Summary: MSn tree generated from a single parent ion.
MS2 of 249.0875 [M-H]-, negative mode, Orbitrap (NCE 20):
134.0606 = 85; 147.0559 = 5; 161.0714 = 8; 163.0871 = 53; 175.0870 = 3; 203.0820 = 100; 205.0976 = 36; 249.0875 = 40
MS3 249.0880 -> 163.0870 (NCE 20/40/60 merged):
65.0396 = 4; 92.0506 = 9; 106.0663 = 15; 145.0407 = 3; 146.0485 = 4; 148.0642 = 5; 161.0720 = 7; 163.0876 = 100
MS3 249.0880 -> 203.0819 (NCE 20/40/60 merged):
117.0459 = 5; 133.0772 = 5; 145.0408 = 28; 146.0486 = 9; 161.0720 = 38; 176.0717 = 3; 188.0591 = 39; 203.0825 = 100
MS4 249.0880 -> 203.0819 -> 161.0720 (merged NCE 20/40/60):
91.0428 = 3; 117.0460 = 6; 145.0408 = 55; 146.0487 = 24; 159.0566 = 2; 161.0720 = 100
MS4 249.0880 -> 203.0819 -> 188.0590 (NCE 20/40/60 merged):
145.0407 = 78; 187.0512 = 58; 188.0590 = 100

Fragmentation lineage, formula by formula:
C12H13N2O4- -(C3H2O3)-> C9H11N2O-
C12H13N2O4- -(CH2O2)-> C11H11N2O2- -(C2H2O)-> C9H9N2O-
C12H13N2O4- -(CH2O2)-> C11H11N2O2- -(CH3)-> C10H8N2O2-
What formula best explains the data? C12H14N2O4. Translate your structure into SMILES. c1cc(NC(C)=O)ccc1C(=O)N(C)CC(=O)O.
